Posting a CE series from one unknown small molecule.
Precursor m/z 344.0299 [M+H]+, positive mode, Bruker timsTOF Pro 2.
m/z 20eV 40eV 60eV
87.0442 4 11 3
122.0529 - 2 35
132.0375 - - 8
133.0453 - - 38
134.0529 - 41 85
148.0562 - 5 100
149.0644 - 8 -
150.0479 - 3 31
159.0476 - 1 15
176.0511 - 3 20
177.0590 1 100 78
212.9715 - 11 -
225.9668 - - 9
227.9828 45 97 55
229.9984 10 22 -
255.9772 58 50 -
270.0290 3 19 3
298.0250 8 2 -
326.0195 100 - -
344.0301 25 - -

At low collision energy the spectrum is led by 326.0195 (C14H14BrFNO2+); at high energy, 148.0562 (C9H7FN+) takes over.
What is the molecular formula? C14H15BrFNO3. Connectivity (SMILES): CC(C)(C(=O)O)C(=O)N1CCc2cc(F)cc(Br)c2C1.
